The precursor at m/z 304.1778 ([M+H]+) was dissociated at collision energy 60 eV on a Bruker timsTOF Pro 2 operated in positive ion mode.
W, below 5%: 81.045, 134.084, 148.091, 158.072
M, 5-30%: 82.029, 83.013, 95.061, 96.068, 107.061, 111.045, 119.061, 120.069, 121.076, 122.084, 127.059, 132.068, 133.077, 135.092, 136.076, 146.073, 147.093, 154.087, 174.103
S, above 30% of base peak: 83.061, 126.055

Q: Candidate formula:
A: C15H21N5O2
Q: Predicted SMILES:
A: Cn1ccnc1C1OCCCC1C(=O)NCCn1ccnc1
